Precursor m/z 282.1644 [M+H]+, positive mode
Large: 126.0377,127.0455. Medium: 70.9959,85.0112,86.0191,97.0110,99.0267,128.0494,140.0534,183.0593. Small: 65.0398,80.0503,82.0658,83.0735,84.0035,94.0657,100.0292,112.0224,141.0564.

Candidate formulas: C9H18F3N7 (-1.6 ppm), C19H20FN (-3.0 ppm), C14H23N3OS (+3.3 ppm), C16H21F2NO (-7.1 ppm), C15H24NO2P (+9.5 ppm); 15 CHNOPSFCl formulas within 10 ppm. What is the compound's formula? C14H23N3OS. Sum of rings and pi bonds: 5. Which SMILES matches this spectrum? s1c(C)nc(C)c1CCNC(=O)NC(CC)CC=C. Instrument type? Bruker timsTOF Pro 2. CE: 60 eV.
